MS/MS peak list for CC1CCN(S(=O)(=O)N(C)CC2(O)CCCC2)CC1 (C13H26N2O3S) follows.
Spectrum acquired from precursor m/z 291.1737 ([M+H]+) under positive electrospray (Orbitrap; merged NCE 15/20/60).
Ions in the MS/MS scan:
{56.0493; I=18 <C3H6N+> / 79.0539; I=11 <C6H7+> / 81.0696; I=22 <C6H9+> / 98.0962; I=17 <C6H12N+> / 108.0111; I=10 <C2H6NO2S+> / 110.0962; I=15 <C7H12N+> / 205.1004; I=34 <C8H17N2O2S+> / 273.1632; I=100 <C13H25N2O2S+>}
